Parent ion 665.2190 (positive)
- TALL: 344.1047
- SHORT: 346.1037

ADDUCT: [2M+Na]+
FORMULA: C15H19N3O3S
INSTRUMENT: Bruker timsTOF Pro 2
COLLISION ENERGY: 40 eV
CCS: 254.6
